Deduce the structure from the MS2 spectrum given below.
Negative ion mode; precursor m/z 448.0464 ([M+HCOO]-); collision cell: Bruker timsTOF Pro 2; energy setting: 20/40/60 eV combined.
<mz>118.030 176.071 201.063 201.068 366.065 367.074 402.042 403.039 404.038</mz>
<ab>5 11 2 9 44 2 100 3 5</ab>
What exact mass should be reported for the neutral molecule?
403.0490
Formula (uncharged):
C19H15Cl2N3O3
Sum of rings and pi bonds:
13
Does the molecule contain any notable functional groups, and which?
amide; benzene ring; aryl chloride
Proposed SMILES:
O=C(NC1CC1)c1cccc(OCc2nnc(-c3ccc(Cl)cc3Cl)o2)c1
